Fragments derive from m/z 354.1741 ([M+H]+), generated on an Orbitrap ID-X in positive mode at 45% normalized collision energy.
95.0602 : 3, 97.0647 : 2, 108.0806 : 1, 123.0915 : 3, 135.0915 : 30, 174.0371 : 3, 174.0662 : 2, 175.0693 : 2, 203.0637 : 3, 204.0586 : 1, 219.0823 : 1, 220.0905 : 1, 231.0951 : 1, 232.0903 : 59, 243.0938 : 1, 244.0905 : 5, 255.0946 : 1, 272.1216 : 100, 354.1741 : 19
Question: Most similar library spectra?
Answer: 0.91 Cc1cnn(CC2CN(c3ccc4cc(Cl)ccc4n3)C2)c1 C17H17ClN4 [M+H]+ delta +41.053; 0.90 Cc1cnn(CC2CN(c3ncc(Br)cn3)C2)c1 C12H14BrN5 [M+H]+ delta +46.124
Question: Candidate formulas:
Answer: C19H23N5S (-1.7 ppm), C13H22F3N5O3 (-1.8 ppm), C16H29F2NOS2 (+2.7 ppm); 22 CHNOPSFCl formulas within 5 ppm
Question: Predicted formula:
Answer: C19H23N5S
Question: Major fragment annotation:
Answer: 272.1216 C15H18N3S+; 244.0905 C13H14N3S+; 232.0903 C12H14N3S+; 174.0371 C10H8NS+; 135.0915 C8H11N2+
Question: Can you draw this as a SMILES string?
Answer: Cc1cnn(CC2CN(c3nc(C)nc4sc5c(c34)CCCC5)C2)c1
